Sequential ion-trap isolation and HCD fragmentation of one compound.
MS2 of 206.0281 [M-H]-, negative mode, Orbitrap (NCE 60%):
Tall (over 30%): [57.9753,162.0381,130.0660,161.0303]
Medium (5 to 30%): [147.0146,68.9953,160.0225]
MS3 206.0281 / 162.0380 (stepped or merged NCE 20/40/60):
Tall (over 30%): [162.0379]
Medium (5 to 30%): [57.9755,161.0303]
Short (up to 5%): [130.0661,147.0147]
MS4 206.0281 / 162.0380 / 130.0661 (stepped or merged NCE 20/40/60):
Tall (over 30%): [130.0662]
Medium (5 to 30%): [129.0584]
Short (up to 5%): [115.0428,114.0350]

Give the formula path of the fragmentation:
C10H8NO2S-, minus CO2 gives C9H8NS-, minus S gives C9H8N-
1. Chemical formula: C10H9NO2S
2. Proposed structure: c12cc(C(=O)O)sc1nc(C)cc2C
3. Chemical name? 4,6-dimethylthieno[2,3-b]pyridine-2-carboxylic acid
